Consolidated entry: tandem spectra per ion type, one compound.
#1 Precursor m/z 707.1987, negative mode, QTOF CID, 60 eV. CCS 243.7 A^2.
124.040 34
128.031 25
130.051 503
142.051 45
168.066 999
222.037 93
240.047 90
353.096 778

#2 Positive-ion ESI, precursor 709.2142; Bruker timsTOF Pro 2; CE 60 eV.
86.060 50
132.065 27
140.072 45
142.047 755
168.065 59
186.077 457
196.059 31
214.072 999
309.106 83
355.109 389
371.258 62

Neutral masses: 354.1030 from 707.1987 as [2M-H]-, 354.1035 from 709.2142 as [2M+H]+.
Provide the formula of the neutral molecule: C16H16F2N2O5. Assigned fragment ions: from the [2M+H]+ precursor, 214.072 C9H12NO5+; 186.077 C8H12NO4+; 168.065 C8H10NO3+; 86.060 C4H8NO+. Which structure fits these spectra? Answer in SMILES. Fc1cc(F)cc(N2CC(C(=O)N3CCOC(C(=O)O)C3)CC2=O)c1.
